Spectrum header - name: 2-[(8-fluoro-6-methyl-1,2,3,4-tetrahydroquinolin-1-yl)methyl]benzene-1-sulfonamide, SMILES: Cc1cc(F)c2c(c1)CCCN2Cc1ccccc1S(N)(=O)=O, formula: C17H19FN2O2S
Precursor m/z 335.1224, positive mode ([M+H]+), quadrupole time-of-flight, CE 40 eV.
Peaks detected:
149.0641 21
150.0717 54
164.0875 361
165.0954 999
226.1033 23
